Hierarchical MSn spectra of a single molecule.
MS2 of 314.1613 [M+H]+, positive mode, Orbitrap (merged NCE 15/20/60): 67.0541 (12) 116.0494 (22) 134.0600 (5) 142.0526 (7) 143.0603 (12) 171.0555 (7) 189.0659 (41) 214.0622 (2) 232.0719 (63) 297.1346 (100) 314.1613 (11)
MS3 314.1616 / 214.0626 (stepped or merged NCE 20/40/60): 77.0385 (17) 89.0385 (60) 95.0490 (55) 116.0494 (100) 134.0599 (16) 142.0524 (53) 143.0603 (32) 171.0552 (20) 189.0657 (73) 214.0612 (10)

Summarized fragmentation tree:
C16H20N5O2+, minus C5H12N2 gives C11H8N3O2+
Q: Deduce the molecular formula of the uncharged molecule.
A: C16H19N5O2
Q: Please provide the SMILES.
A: NC(=O)c1cc(C(=O)NCC(N)C2CC2)nn1-c1ccccc1
